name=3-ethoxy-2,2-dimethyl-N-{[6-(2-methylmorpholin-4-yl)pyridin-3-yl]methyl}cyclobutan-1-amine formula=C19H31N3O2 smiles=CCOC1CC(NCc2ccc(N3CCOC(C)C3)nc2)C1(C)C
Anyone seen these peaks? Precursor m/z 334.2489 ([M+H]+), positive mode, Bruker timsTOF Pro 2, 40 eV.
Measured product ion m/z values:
strong (>30%): 193.1342 191.1188 135.0925 134.0845 133.0772
medium (5-30%): 176.1181 147.0919 334.2496 120.0820 149.1081 234.1610 122.0976 121.0766 106.0656
weak (<5%): 138.0915 148.0999
